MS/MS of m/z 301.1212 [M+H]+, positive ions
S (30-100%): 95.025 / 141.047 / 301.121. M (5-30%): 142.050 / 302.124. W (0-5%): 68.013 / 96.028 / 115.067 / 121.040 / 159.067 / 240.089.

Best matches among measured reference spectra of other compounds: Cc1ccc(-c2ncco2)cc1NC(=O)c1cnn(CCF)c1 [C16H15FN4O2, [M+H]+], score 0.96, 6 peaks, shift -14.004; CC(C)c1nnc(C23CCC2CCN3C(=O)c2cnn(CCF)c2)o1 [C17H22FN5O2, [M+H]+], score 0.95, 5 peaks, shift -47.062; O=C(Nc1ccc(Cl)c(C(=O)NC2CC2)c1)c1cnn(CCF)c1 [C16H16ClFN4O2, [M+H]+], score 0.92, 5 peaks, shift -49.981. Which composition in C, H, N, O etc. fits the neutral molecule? C14H13FN6O. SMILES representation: O=C(Nc1ccc(-n2nccn2)cc1)c1cnn(CCF)c1. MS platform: Bruker timsTOF Pro 2. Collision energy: 20/40/60 eV combined. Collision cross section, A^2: 173.0.
